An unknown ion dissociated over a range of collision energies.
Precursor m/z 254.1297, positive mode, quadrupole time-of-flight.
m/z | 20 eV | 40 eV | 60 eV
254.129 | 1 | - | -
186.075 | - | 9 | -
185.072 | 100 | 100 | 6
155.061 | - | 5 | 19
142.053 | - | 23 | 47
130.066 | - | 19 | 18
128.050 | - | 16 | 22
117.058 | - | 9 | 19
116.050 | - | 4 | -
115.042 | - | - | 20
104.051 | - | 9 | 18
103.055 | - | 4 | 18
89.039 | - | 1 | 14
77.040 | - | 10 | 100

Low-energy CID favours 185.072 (C11H9N2O+), whereas high-energy CID favours 77.040 (C6H5+).
Question: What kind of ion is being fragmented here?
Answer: [M+H]+
Question: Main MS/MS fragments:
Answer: 185.072 C11H9N2O+, 155.061 C10H7N2+, 142.053 C9H6N2+, 128.050 C9H6N+, 77.040 C6H5+
Question: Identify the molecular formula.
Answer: C15H15N3O
Question: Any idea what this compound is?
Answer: N,4-dimethyl-1-phenyl-N-(prop-2-yn-1-yl)-1H-pyrazole-3-carboxamide
Question: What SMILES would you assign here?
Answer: C#CCN(C)C(=O)c1nn(-c2ccccc2)cc1C
